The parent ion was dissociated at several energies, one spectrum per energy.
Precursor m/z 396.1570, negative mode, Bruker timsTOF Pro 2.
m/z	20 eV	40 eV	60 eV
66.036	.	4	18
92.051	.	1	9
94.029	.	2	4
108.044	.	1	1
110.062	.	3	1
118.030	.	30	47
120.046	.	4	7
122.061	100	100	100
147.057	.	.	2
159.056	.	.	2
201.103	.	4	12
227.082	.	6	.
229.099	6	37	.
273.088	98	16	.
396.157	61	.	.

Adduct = [M-H]-
Fragments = 273.088 C14H13N2O4-; 229.099 C13H13N2O2-; 201.103 C12H13N2O-; 122.061 C7H8NO-; 118.030 C7H4NO-; 66.036 C4H4N-
Formula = C21H23N3O5
Smiles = O=C(Nc1ccc(C(=O)N2CCC(C(=O)O)CC2)cc1)c1noc2c1CCCC2
